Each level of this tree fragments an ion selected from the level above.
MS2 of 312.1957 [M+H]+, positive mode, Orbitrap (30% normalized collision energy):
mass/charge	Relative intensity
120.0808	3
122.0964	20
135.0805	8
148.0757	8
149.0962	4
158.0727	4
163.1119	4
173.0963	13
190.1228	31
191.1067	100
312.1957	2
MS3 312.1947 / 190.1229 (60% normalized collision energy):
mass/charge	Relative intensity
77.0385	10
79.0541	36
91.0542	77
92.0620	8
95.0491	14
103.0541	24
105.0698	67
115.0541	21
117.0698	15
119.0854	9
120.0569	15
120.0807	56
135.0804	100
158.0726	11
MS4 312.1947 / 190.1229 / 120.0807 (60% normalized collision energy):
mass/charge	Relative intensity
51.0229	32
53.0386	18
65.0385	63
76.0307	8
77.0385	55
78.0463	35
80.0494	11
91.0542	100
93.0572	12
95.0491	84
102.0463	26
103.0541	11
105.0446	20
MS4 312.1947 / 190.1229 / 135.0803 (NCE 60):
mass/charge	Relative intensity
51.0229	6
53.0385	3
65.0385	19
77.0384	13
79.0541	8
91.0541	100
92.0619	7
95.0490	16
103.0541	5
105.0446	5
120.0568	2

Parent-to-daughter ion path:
C20H26NO2+, minus C8H10O gives C12H16NO+, minus C4H6O gives C8H10N+
C20H26NO2+, minus C8H10O gives C12H16NO+, minus C3H5N gives C9H11O+
{"formula": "C20H25NO2", "smiles": "COc1ccc(CCCC(=O)Nc2cc(C)ccc2C)cc1C"}
